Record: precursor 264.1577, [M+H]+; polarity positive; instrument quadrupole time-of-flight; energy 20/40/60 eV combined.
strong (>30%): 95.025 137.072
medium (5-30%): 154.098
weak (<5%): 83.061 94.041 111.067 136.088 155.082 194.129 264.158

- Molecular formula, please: C11H17N7O
- Translate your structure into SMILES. CC(C)n1ccc(C(=O)NC(C)(C)c2nnn[nH]2)n1
- Name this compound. 1-(propan-2-yl)-N-[2-(1H-1,2,3,4-tetrazol-5-yl)propan-2-yl]-1H-pyrazole-3-carboxamide
